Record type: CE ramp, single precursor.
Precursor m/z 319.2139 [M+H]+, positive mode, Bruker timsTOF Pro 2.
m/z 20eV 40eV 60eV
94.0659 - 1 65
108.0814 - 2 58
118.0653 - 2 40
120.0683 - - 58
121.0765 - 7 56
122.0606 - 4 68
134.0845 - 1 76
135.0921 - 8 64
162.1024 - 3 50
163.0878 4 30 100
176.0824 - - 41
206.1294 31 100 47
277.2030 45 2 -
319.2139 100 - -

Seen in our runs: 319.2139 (C17H27N4O2+) tops the low-energy scan, 163.0878 (C9H11N2O+) tops the high-energy scan.
{"fragments": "277.2030 C15H25N4O+; 206.1294 C11H16N3O+; 176.0824 C9H10N3O+; 163.0878 C9H11N2O+; 162.1024 C9H12N3+; 135.0921 C8H11N2+; 134.0845 C8H10N2+; 122.0606 C7H8NO+", "formula": "C17H26N4O2", "smiles": "CC(=O)N1CCN(C(=O)c2cnc(C(C)(C)C)nc2)C(C)(C)C1"}
